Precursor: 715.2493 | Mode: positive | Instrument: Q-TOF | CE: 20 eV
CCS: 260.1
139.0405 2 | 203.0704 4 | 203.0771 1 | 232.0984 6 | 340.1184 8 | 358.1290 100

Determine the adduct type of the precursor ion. [2M+H]+
Enter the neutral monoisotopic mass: 357.1212
Formula: C19H19NO6
What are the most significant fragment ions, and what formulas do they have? 358.1290 C19H20NO6+, 340.1184 C19H18NO5+, 232.0984 C13H14NO3+, 203.0704 C12H11O3+
Count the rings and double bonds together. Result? 11
In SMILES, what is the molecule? N(Cc1cc(C(=O)O)c(C)o1)C(=O)C1CC1c1ccc2c(c1)OCCO2
